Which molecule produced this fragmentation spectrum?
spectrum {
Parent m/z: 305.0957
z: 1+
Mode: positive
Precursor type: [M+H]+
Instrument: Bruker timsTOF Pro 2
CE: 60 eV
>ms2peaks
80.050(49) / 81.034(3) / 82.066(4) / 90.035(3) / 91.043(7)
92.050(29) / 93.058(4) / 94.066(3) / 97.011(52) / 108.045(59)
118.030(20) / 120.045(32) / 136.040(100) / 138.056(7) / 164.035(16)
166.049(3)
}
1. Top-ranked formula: C15H16N2O3S
2. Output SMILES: Cc1ncc(C(=O)O)cc1C(=O)NC(C)Cc1ccsc1
